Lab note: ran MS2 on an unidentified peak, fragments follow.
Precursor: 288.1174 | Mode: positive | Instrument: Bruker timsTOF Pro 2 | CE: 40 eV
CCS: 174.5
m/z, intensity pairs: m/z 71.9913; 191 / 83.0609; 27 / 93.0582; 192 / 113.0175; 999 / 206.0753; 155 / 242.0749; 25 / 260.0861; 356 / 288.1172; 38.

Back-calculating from [M+H]+, 288.1174 - 1.0073 yields a neutral mass of 287.1101 Da.
30 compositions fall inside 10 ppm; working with C15H17N3OS (+3.1 ppm; RDBE 9).
Which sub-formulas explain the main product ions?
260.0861 C13H14N3OS+, loss of ethylene (C2H4)
206.0753 C10H12N3S+, loss of C5H6O
113.0175 C4H5N2S+, loss of C11H13NO
93.0582 C6H7N+, loss of C9H11N2OS
Substructure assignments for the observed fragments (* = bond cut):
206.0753 *Nc1ccc(Sc2nccn2C)cc1
113.0175 *Sc1nccn1C
93.0582 *Nc1ccc(*)cc1
Candidate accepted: Cn1ccnc1Sc1ccc(NC(=O)C2CCC2)cc1, C15H17N3OS.
